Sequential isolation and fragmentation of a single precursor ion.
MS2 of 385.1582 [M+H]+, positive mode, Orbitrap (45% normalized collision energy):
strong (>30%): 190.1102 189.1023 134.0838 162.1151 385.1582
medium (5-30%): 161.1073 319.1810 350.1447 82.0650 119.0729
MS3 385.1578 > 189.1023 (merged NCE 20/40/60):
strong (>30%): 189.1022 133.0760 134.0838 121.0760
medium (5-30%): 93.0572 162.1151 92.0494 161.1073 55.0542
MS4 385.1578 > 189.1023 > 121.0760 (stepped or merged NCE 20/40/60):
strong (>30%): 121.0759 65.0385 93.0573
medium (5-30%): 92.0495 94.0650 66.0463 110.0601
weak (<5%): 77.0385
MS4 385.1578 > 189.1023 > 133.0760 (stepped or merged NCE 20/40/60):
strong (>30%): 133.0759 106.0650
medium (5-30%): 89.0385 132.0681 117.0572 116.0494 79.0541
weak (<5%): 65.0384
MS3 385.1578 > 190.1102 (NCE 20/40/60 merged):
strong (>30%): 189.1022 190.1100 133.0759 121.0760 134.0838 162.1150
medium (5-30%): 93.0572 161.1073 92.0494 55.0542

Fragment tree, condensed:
C21H25N2O3S+ -(C10H12O2S)-> C11H13N2O+ -(C4H4O)-> C7H9N2+
C21H25N2O3S+ -(C10H12O2S)-> C11H13N2O+ -(C3H4O)-> C8H9N2+
C21H25N2O3S+ -(C10H11O2S)-> C11H14N2O+
Deduce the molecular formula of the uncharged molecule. C21H24N2O3S. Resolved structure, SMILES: O=C1CCCCN1c1cccc(NS(=O)(=O)c2ccc3c(c2)CCCC3)c1.
